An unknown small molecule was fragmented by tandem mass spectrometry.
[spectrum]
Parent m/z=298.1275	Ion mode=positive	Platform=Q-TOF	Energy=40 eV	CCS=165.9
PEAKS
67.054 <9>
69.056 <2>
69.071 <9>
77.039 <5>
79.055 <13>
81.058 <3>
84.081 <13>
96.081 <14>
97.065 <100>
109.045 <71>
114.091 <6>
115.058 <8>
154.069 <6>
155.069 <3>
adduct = [M+H]+
formula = C15H20FNO2S
smiles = CSC1(CNC(=O)Cc2ccccc2F)CCOCC1
name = 2-(2-fluorophenyl)-N-{[4-(methylsulfanyl)oxan-4-yl]methyl}acetamide
